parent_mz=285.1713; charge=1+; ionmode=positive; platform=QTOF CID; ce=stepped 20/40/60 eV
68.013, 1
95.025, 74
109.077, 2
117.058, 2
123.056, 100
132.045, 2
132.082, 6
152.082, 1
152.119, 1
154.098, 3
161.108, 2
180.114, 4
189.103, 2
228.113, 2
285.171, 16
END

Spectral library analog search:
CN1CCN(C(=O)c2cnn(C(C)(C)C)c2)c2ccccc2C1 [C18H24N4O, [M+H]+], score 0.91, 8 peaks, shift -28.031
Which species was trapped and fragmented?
[M+H]+
Possible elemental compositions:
C16H20N4O (+1.1 ppm), C13H26F2O2S (+6.6 ppm), C12H26ClFN2O2 (-9.4 ppm); 17 CHNOPSFCl formulas within 10 ppm
What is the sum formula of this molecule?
C16H20N4O
Elemental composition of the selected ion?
C16H21N4O+
Assign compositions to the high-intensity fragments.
180.114 C9H14N3O+; 132.082 C9H10N+; 123.056 C6H7N2O+; 95.025 C4H3N2O+
Which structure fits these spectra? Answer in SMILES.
CCn1cc(C(=O)N2CCN(C)Cc3ccccc32)cn1
